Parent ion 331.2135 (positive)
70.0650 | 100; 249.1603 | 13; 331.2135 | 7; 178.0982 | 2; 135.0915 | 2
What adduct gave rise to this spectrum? [M+H]+
Which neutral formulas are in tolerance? C9H28FN8O2P (+1.6 ppm), C18H26N4O2 (+2.0 ppm), C16H31N2O3P (-3.0 ppm), C18H34OS2 (+3.4 ppm), C15H30ClF3N2 (+3.8 ppm); 12 CHNOPSFCl formulas within 5 ppm
Which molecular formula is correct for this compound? C18H26N4O2
State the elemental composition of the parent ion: C18H27N4O2+
Proposed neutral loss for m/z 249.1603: C4H6N2
What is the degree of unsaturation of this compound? 8
What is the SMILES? Cn1cc(C2CCCN2C(=O)NC2C3CCOC3C23CCC3)cn1
Instrument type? Orbitrap ID-X
Which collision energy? stepped or merged NCE 15/20/30/60
